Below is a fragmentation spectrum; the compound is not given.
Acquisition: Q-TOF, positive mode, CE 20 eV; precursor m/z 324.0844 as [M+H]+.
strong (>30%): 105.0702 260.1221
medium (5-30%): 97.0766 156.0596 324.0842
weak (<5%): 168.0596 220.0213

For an [M+H]+ ion, the uncharged species has mass 324.0844 - 1.0073 = 323.0771 Da.
Formula: C14H17N3O2S2, +2.8 ppm, RDBE 8 (one of 73 candidates at 10 ppm).
Proposed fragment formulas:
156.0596 C6H10N3S+, loss of C8H8O2S
105.0702 C8H9+, loss of C6H9N3O2S2
Verdict: Cc1ccc(CS(=O)(=O)c2nnc(N3CCCC3)s2)cc1 (formula C14H17N3O2S2).
